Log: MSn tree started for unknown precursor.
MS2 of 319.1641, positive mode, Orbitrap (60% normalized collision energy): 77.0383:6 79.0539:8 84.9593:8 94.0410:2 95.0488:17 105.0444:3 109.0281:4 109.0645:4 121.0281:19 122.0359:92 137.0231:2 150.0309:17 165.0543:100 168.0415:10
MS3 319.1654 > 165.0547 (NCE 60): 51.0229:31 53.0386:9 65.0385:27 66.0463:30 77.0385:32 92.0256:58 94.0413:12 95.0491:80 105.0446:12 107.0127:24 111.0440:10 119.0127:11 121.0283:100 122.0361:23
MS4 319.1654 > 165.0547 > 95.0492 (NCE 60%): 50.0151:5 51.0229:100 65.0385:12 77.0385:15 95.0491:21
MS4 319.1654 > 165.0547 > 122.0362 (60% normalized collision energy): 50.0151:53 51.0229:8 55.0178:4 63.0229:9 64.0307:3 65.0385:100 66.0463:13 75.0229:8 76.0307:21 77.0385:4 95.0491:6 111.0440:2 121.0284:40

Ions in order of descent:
C17H23N2O4+ -(C8H14N2O)-> C9H9O3+ -(C3H2O2)-> C6H7O+
C17H23N2O4+ -(C8H14N2O)-> C9H9O3+ -(C2H3O)-> C7H6O2+
What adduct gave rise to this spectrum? [M+H]+
Formula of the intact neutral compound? C17H22N2O4
Please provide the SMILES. COc1cccc(C(=O)N2CCC3(CC2)CNC(=O)C3)c1OC
